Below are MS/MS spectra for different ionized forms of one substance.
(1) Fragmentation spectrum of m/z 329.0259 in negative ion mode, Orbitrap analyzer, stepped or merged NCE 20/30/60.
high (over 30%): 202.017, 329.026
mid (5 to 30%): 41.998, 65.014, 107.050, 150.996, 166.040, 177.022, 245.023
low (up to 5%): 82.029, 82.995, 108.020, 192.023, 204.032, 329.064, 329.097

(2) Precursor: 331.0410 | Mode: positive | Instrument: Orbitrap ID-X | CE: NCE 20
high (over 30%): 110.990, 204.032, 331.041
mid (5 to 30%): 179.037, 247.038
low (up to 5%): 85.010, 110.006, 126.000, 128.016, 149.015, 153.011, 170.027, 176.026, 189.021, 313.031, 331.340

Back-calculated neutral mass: 330.0332 from 329.0259 as [M-H]-, 330.0337 from 331.0410 as [M+H]+.
1. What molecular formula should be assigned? C15H11ClN4OS
2. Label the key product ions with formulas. from the [M-H]- precursor, 245.023 C11H6ClN4O-, 202.017 C10H5ClN3-, 177.022 C9H6ClN2-, 65.014 C3HN2-, 41.998 CNO-
3. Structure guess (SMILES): O=C(NN=Cc1cn[nH]c1-c1ccc(Cl)cc1)c1cccs1
